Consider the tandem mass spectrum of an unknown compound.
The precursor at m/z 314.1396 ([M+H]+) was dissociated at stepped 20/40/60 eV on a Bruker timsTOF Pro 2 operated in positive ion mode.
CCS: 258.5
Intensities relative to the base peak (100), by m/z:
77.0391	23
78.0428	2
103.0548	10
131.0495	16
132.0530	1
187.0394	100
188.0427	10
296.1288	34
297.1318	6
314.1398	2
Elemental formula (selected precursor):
C18H20NO4+
Telltale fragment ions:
77.0391 = phenyl
Best-fit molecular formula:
C18H19NO4
What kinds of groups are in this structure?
amide; alcohol; benzene ring; pyrrolidine; furan
Structure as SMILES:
O=C(c1ccc(Oc2ccccc2)o1)N1CCC(O)(C2CC2)C1
Proper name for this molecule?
3-cyclopropyl-1-(5-phenoxyfuran-2-carbonyl)pyrrolidin-3-ol
